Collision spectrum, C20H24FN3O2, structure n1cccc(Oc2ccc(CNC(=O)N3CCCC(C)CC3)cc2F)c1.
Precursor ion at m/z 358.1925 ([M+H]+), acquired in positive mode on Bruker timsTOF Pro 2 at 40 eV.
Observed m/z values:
78.033[9](C5H4N+)  84.081[4](C5H10N+)  97.101[5](C7H13+)  98.096[2](C6H12N+)  114.128[66](C7H16N+)  140.107[12](C8H14NO+)
154.065[2](C11H8N+)  174.071[9](C11H9FN+)  182.060[2](C12H8NO+)  190.067[8](C11H9FNO+)  202.067[100](C12H9FNO+)  245.073[53](C13H10FN2O2+)
CCS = 193.6
